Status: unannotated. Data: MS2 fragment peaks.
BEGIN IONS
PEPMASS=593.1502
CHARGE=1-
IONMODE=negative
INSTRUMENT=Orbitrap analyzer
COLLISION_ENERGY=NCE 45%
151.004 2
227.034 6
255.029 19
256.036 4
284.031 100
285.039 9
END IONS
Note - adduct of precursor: [M-H]-
Provide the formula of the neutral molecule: C27H30O15
SMILES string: CC1OC(OC2C(Oc3cc(O)c4c(=O)c(O)c(-c5ccc(O)cc5)oc4c3)OC(CO)C(O)C2O)C(O)C(O)C1O
Name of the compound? kaempferol-7-O-hexosyl(1-2)deoxyhexoside
Biological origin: Camellia sinensis
